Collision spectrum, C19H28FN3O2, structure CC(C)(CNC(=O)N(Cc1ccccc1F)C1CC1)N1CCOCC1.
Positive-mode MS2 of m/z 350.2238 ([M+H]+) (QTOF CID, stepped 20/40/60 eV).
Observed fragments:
83.030; 29 / 109.045; 1000 (C7H6F+) / 166.103; 193 (C10H13FN+)
185.129; 59 (C9H17N2O2+) / 263.156; 387 (C15H20FN2O+) / 350.224; 627 (C19H29FN3O2+)
